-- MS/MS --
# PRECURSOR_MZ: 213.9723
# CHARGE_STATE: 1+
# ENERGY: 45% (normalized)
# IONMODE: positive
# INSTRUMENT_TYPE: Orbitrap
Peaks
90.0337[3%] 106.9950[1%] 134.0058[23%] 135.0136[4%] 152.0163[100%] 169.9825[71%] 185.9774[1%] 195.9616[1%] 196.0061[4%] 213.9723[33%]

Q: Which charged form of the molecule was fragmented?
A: [M+H]+
Q: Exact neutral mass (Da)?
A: 212.9651
Q: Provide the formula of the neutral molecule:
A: C8H4ClNO2S
Q: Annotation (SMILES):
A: O=C(O)c1cc2c(Cl)cncc2s1
